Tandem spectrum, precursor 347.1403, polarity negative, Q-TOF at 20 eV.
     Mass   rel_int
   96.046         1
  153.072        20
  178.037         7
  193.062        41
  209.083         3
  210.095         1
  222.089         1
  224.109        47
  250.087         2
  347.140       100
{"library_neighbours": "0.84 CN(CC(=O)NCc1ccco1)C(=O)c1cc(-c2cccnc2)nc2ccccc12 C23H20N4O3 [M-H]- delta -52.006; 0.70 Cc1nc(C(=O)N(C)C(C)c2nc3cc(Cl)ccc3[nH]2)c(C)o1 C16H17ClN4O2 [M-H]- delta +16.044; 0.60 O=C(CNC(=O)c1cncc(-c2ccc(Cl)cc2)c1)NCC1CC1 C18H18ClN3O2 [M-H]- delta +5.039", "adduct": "[M-H]-", "neutral_mass": "348.1474", "candidate_formulas": "C21H20N2O3 (+0.5 ppm), C11H18F2N8O3 (+1.7 ppm), C11H26F2N4O2S2 (+3.0 ppm), C10H26Cl2N6O3 (+9.3 ppm); 70 CHNOPSFCl formulas within 10 ppm", "formula": "C21H20N2O3", "groups": "amide; benzene ring; furan", "smiles": "CN(CC(=O)NCc1ccco1)C(=O)c1ccc(-c2ccccc2)cc1"}
